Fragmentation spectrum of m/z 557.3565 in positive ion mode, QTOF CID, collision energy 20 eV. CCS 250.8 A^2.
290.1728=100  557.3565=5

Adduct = [2M+Na]+
Formula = C15H25NO3
Precursor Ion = C30H50N2NaO6+
Fragments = 290.1728 C15H25NNaO3+
